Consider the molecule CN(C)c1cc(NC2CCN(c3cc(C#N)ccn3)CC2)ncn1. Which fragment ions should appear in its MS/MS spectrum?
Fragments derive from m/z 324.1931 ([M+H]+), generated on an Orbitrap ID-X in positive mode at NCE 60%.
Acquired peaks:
+++ >30% at m/z 132.0553.
++ 5-30% at m/z 139.0975 158.0710 186.1024.
+ <5% at m/z 55.0540 57.0697 67.0539 95.0600 105.0444 121.0393.
